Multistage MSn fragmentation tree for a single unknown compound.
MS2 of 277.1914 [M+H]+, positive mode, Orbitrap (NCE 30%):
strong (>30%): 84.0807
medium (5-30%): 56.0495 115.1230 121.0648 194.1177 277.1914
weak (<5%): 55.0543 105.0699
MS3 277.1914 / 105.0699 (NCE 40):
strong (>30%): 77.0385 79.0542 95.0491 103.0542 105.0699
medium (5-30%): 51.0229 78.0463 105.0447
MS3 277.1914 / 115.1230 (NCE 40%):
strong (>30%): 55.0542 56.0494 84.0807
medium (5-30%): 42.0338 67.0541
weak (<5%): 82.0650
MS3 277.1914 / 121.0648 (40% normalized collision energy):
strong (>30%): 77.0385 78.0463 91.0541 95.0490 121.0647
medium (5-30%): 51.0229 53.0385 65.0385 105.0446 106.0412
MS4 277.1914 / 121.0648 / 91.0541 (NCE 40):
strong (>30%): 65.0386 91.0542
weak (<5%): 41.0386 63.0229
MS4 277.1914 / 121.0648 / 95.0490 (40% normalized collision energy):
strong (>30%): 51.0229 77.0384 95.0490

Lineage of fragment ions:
C16H25N2O2+, minus C8H16N2O2 gives C8H9+
C16H25N2O2+, minus C10H10O2 gives C6H15N2+
C16H25N2O2+, minus C8H16N2O gives C8H9O+, minus CH2O gives C7H7+
C16H25N2O2+, minus C8H16N2O gives C8H9O+, minus C2H2 gives C6H7O+
What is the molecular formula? C16H24N2O2. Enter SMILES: C1CNCCC1N(C)C(=O)CCc1ccc(OC)cc1. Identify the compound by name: 3-(4-methoxyphenyl)-N-methyl-N-(piperidin-4-yl)propanamide.
